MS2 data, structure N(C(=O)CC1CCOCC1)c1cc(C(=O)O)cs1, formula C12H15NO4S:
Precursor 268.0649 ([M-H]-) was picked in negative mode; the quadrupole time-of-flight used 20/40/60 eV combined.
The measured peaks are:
{"m_z": [80.9808, 98.0072, 140.0171, 159.0483, 166.0874, 190.0875, 224.0754, 268.0656],
 "y": [2, 10, 5, 2, 9, 13, 100, 6],
 "annotation": ["C4HS-", "C4H4NS-", "C6H6NOS-", "", "", "", "C11H14NO2S-", "C12H14NO4S-"]}
Ion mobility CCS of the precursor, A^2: 163.6
